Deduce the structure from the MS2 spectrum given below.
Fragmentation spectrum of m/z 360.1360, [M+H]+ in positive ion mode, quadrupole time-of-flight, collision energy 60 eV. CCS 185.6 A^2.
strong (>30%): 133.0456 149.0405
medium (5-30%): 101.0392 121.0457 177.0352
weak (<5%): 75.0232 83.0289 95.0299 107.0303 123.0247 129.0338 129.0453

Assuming [M+H]+, subtracting the adduct gives 360.1360 - 1.0073 = 359.1287 Da for the neutral.
Of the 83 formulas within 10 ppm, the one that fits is C18H18FN3O4 (+1.6 ppm, RDBE 11).
Sub-formulas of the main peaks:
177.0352 C10H6FO2+, loss of C8H13N3O2
149.0405 C9H6FO+, loss of C9H13N3O3
133.0456 C9H6F+, loss of C9H13N3O4
121.0457 C8H6F+, loss of C10H13N3O4
75.0232 C6H3+, loss of C12H16FN3O4
Answer: C18H18FN3O4, C(=O)(C1=Cc2cc(F)ccc2OC1)N1CC(OC)CC1c1nnc(C)o1
